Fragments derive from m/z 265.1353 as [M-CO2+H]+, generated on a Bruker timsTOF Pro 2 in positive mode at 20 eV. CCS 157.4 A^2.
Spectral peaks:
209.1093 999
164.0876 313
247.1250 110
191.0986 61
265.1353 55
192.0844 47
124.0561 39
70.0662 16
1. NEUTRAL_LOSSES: H2O (water) to 247.1250
2. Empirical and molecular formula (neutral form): C15H17FN2O4
3. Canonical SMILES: CC(C(=O)O)C(=O)NC1CCCN(c2ccccc2F)C1=O
